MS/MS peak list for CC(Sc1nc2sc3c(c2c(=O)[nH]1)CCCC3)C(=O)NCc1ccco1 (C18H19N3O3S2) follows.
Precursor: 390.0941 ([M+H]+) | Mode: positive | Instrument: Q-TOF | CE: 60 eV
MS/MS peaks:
mz[81.0336]=0.26 [C5H5O+]
mz[135.0271]=0.02
mz[136.0222]=0.04 [C7H6NS+]
mz[145.0898]=0.02
mz[150.0382]=0.03
mz[178.0330]=0.14
mz[188.0537]=0.03
mz[205.0441]=0.07 [C10H9N2OS+]
mz[206.0643]=1.00
mz[208.0612]=0.07
mz[222.0052]=0.03 [C10H8NOS2+]
mz[265.0459]=0.02 [C12H13N2OS2+]
CCS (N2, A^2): 194.2
